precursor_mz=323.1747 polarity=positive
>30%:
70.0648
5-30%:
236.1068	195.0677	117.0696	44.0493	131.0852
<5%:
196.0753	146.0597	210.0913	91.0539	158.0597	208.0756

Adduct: [M+H]+
Candidate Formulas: C10H20F2N8O2 (-0.9 ppm), C15H22F4N2O (+1.9 ppm), C20H22N2O2 (-2.2 ppm), C13H19FN8O (+2.6 ppm), C14H27ClN2O4 (+4.6 ppm); 13 CHNOPSFCl formulas within 5 ppm
Formula: C20H22N2O2
Precursor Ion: C20H23N2O2+
Fragments: 236.1068 C16H14NO+, 196.0753 C13H10NO+, 195.0677 C13H9NO+, 146.0597 C9H8NO+, 131.0852 C10H11+, 117.0696 C9H9+, 70.0648 C4H8N+, 44.0493 C2H6N+
Diagnostic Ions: 70.0648 = pyrrolinium (proline/pyrrolidine immonium)
Class: Alkaloids and derivatives / Gelsemium alkaloids
Name: Gelsemine
Smiles: C(=C)C12CN(C)C3C4COC(CC41)C1(C(=O)Nc4ccccc41)C32
Reported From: Gelsemium elegans, Gelsemium sempervirens
Instrument: Orbitrap ID-X
Collision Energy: NCE 60
